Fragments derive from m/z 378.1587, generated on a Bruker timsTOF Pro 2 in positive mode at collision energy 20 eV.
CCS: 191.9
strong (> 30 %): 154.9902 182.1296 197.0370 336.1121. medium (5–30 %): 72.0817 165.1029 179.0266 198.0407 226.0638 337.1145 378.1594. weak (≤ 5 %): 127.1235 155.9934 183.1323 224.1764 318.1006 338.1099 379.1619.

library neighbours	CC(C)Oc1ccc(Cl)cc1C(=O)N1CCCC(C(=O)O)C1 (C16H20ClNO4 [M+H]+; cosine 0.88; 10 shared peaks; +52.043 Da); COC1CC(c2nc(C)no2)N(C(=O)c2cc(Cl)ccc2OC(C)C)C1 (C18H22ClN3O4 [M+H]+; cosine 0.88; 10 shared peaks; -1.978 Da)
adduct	[M+H]+
formula	C19H24ClN3O3
precursor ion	C19H25ClN3O3+
smiles	CC(C)Oc1ccc(Cl)cc1C(=O)NC(c1nc(C2CC2)no1)C(C)C
